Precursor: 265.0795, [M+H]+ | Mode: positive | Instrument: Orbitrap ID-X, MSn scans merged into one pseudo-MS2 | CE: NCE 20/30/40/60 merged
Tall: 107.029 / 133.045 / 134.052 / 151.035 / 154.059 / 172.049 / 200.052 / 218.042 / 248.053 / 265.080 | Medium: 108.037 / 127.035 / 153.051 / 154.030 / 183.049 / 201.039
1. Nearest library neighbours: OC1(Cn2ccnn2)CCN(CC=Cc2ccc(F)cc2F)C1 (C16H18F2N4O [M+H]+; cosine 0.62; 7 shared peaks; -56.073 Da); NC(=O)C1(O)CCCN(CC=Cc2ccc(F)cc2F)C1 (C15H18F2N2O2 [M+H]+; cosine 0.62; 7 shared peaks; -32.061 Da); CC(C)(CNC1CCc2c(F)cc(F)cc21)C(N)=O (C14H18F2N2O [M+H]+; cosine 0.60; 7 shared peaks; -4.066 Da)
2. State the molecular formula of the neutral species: C10H11F3N2O3
3. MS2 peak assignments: 248.053 C10H9F3NO3+; 218.042 C9H7F3NO2+; 201.039 C9H6F3NO+; 200.052 C9H8F2NO2+; 183.049 C9H7F2NO+; 172.049 C9H7F3+; 154.030 C7H5FNO2+
4. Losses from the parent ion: H3N (ammonia) to 248.053
5. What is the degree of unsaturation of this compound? 5
6. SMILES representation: c1cc(F)c(C(C)(N)C(F)(F)CO)cc1[N+](=O)[O-]
